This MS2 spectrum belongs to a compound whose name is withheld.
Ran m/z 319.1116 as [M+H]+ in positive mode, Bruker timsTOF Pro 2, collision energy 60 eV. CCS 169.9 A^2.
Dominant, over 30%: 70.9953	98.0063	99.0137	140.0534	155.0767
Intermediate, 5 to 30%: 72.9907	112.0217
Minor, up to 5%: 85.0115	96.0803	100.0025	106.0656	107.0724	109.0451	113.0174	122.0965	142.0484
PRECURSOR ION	C16H19N2O3S+
FORMULA	C16H18N2O3S
SMILES	c12cccc(OCc3csc(C(C)(C)C)n3)c1NC(=O)CO2
